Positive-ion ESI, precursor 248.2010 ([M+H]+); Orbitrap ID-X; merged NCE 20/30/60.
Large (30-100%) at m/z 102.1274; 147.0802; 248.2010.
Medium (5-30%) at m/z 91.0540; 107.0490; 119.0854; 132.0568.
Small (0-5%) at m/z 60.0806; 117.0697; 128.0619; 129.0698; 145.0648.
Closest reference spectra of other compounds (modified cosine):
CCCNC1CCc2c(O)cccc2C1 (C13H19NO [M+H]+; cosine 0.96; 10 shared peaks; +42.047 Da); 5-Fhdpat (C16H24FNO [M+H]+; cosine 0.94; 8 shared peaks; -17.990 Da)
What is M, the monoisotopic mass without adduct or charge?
247.1936
Anyone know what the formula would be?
C16H25NO
Q: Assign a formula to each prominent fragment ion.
147.0802 C10H11O+; 102.1274 C6H16N+; 91.0540 C7H7+
Assign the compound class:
Tetralins
Molecular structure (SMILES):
CCCN(CCC)C1CCc2cccc(O)c2C1
Structure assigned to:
8-OH-Dpat
